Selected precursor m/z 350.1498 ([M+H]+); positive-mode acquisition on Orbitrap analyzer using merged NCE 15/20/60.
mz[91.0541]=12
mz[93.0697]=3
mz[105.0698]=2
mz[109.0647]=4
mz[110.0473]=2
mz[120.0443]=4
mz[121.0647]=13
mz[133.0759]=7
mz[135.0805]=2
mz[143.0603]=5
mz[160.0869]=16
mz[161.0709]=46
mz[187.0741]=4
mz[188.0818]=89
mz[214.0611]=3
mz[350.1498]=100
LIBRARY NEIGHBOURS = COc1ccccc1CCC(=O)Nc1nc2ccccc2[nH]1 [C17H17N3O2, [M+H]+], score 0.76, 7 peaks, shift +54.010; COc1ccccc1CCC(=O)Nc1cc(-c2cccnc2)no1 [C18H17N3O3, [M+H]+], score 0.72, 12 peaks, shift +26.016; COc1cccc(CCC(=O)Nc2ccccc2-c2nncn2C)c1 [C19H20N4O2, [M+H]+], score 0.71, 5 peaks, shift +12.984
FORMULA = C20H19N3O3
RDBE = 13
SMILES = COc1ccccc1CCC(=O)Nc1cnc(-c2cccc(O)c2)nc1
